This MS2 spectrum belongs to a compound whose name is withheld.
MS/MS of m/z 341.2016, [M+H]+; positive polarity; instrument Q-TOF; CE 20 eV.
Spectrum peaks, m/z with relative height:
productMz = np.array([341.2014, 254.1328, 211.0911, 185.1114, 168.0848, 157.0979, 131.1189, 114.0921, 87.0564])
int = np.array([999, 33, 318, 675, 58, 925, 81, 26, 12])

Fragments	211.0911 C10H15N2OS+; 185.1114 C9H17N2S+; 157.0979 C7H13N2O2+
Formula	C16H28N4O2S
Rdbe	5
Smiles	CC(C)(C)c1csc(CCNC(=O)NCCN2CCOCC2)n1
